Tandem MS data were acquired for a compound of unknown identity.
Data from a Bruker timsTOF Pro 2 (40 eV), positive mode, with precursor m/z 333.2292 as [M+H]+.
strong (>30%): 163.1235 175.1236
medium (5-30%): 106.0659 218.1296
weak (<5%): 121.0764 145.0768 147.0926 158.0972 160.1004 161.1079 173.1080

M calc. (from [M+H]+): 333.2292 - 1.0073 = 332.2219 Da
How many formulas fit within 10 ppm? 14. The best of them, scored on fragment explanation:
C11H28N10S 0.0 ppm, 27%
C18H28N4O2 +2.1 ppm, 94%
C11H25FN10O +6.7 ppm, 30%
C13H26F2N8 -8.8 ppm, 27%
Top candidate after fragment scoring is C18H28N4O2 at +2.1 ppm with RDBE 7.
Sub-formulas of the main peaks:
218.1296 C12H16N3O+, loss of C6H13NO
175.1236 C11H15N2+, loss of C7H14N2O2
173.1080 C11H13N2+, loss of C7H16N2O2
163.1235 C10H15N2+, loss of C8H14N2O2
161.1079 C10H13N2+, loss of C8H16N2O2
106.0659 C7H8N+, loss of C11H21N3O2
Candidate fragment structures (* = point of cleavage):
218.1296 *C(=O)NCc1ccc(C)nc1N1CCCC1
175.1236 *Cc1ccc(C)nc1N1CCCC1
173.1080 *Cc1ccc(C)nc1N1CCCC1
163.1235 *c1ccc(C)nc1N1CCCC1
The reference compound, Cc1ccc(CNC(=O)NCC2CCC(O)C2)c(N2CCCC2)n1, has the formula C18H28N4O2.
